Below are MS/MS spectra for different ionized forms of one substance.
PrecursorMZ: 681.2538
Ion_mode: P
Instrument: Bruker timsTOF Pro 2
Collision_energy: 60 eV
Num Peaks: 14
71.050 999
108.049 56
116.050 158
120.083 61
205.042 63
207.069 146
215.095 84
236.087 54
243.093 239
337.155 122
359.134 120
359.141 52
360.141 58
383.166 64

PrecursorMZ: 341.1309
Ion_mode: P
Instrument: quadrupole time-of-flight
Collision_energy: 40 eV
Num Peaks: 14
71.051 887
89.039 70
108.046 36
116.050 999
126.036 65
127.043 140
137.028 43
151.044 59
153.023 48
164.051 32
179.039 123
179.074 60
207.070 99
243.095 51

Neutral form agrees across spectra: 340.1233 from 681.2538 as [2M+H]+; 340.1236 from 341.1309 as [M+H]+.
formula	C19H17FN2O3
fragments	from the [M+H]+ precursor, 207.070 C11H10FNO2+; 179.039 C9H6FNO2+; 127.043 C6H6FNO+; 126.036 C6H5FNO+; 71.051 C4H7O+
smiles	N#Cc1cccc(COc2ccc(NC(=O)C3CCCO3)cc2F)c1
name	N-{4-[(3-cyanophenyl)methoxy]-3-fluorophenyl}oxolane-2-carboxamide
